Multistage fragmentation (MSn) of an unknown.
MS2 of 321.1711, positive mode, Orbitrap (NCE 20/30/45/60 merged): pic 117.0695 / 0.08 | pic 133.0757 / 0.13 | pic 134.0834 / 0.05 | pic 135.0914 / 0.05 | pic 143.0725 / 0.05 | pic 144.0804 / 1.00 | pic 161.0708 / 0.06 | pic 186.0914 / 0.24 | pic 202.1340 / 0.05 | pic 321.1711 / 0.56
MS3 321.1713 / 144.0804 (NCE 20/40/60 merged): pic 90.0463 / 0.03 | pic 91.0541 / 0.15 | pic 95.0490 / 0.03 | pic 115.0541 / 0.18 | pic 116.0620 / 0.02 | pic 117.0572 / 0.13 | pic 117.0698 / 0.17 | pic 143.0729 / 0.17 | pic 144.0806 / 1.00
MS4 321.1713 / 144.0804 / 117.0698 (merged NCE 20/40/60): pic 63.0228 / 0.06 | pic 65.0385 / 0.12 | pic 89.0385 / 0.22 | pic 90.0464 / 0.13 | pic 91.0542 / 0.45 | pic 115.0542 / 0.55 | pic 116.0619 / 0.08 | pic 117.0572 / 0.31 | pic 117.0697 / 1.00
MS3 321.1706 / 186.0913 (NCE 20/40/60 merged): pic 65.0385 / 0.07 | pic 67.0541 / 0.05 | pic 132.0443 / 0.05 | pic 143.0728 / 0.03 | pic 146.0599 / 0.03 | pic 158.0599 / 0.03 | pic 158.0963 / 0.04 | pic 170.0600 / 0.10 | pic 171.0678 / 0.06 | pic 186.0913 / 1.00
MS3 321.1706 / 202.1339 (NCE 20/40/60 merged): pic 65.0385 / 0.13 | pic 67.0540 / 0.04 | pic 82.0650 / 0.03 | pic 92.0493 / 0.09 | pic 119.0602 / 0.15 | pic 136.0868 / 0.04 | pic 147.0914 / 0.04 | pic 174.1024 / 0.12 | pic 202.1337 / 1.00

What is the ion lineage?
C19H21N4O+, minus C9H11N3O gives C10H10N+, minus CHN gives C9H9+
Which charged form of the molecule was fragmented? [M+H]+. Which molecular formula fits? C19H20N4O. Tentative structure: O=C(NCCc1c[nH]c2ccccc12)c1ncnc2c1CCCC2.
